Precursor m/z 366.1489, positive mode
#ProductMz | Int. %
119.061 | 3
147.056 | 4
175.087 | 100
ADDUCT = [M+H]+
CANDIDATE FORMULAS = C17H23N3O4S (+1.9 ppm), C16H28ClNO4S (-3.1 ppm), C17H23F4NOS (-5.5 ppm), C12H27ClF2N3O3P (-8.3 ppm), C22H23NO2S (-9.1 ppm); 83 CHNOPSFCl formulas within 10 ppm
FORMULA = C17H23N3O4S
FRAGMENTS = 175.087 C10H11N2O+; 147.056 C8H7N2O+; 119.061 C7H7N2+
SMILES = CCn1c(=O)n(CC(=O)N2CCCC(S(C)(=O)=O)C2)c2ccccc21
NAME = 1-ethyl-3-[2-(3-methanesulfonylpiperidin-1-yl)-2-oxoethyl]-2,3-dihydro-1H-1,3-benzodiazol-2-one
INSTRUMENT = Bruker timsTOF Pro 2
COLLISION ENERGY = 40 eV
CCS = 179.2
